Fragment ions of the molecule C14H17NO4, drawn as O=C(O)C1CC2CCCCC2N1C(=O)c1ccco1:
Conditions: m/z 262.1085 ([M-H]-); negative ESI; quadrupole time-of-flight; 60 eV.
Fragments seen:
| m/z | rel. int. | ion |
|---|---|---|
| 66.0114 | 63 | C4H2O- |
| 67.0189 | 68 | C4H3O- |
| 95.0140 | 100 | C5H3O2- |
| 115.0409 | 2 |  |
| 200.1064 | 9 | C13H14NO- |
